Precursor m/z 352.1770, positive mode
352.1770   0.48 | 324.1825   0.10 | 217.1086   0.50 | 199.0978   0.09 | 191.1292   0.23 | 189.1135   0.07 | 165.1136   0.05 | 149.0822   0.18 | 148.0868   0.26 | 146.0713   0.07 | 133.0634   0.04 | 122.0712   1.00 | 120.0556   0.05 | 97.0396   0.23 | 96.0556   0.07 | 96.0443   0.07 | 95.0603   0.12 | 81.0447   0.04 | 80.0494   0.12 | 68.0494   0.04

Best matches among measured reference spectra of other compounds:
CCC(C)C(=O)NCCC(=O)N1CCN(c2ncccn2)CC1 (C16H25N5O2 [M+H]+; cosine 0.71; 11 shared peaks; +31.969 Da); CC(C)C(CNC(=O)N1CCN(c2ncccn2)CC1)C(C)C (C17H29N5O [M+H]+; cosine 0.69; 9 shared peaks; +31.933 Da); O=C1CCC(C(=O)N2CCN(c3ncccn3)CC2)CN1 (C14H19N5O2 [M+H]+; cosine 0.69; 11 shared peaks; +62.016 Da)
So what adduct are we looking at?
[M+H]+
Molecular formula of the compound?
C19H21N5O2
Peak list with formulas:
217.1086 C11H13N4O+; 191.1292 C10H15N4+; 148.0868 C8H10N3+; 122.0712 C6H8N3+; 97.0396 C4H5N2O+
Annotated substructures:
imide; tertiary amine; benzene ring; piperazine; pyrimidine
Top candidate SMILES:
Cc1cccc(N2C(=O)CC(N3CCN(c4ncccn4)CC3)C2=O)c1
Instrument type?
Orbitrap ID-X, MSn scans merged into one pseudo-MS2
Collision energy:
stepped or merged NCE 20/30/40/60
